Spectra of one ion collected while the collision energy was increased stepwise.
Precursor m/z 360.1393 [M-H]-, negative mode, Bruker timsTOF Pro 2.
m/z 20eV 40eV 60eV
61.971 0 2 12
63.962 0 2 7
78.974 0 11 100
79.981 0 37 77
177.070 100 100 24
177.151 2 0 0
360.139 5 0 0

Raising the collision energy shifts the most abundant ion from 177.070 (C6H13N2O2S-) to 78.974 (HNO2S-).
1. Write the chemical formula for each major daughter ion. 177.070 C6H13N2O2S-, 79.981 H2NO2S-, 78.974 HNO2S-, 61.971 NOS-
2. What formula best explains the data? C18H23N3O3S
3. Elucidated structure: NS(=O)(=O)CC1CCN(C(=O)NCc2ccc3ccccc3c2)CC1
